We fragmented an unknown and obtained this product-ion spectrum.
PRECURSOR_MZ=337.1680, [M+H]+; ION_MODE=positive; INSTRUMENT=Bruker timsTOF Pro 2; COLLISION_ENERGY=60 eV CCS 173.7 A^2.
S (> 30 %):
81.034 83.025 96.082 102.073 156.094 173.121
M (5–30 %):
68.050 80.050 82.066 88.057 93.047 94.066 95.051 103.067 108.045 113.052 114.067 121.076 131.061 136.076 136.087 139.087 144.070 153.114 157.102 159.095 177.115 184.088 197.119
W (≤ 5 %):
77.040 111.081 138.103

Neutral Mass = 336.1598
Precursor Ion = C16H22FN4O3+
Formula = C16H21FN4O3
Rdbe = 8
Smiles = Cc1nnc(N2CC(F)CC2CN(C)C(=O)CCc2ccco2)o1
